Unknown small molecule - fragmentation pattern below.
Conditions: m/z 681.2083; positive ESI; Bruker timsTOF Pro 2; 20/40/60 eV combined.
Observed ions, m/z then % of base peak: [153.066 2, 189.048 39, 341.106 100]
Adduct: [2M+H]+
Formula: C17H16N4O2S
Smiles: Cc1cc(C(=O)NC(C)c2nc(-c3cccnc3)cs2)cc(O)n1
Name: 2-hydroxy-6-methyl-N-{1-[4-(pyridin-3-yl)-1,3-thiazol-2-yl]ethyl}pyridine-4-carboxamide
